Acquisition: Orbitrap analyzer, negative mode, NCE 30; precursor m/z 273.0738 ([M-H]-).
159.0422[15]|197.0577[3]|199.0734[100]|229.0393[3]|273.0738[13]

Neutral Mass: 274.0817
Formula: C13H13F3O3
Smiles: O=C(O)C1(Cc2ccc(C(F)(F)F)cc2)CCOC1
Name: 3-{[4-(trifluoromethyl)phenyl]methyl}oxolane-3-carboxylic acid
